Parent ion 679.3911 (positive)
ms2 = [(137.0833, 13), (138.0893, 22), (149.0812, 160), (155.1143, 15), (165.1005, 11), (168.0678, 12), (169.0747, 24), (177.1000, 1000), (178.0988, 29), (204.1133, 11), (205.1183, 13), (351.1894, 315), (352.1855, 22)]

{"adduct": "[2M+Na]+", "neutral_mass": "328.2012", "formula": "C17H24N6O", "rdbe": "9", "groups": "amide; secondary amine; benzene ring", "smiles": "Cc1cccc(C)c1-n1nnnc1CNC1CCCCC1C(N)=O", "instrument": "Bruker timsTOF Pro 2", "collision_energy": "60 eV", "ccs": "259.2"}
